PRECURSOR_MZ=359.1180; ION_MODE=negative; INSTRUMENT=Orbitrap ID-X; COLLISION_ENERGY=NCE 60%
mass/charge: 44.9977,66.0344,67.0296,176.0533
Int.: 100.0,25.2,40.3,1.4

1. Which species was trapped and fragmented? [M+HCOO]-
2. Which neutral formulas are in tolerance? C16H18N4OS (-1.1 ppm), C15H22O5S (+3.2 ppm), C9H15FN10S (+3.8 ppm); 21 CHNOPSFCl formulas within 5 ppm
3. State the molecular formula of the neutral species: C16H18N4OS
4. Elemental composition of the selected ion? C17H19N4O3S-
5. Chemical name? N-[2-(1H-pyrazol-1-yl)ethyl]-3-(1H-pyrrol-1-yl)-3-(thiophen-3-yl)propanamide
6. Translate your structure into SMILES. O=C(CC(c1ccsc1)n1cccc1)NCCn1cccn1
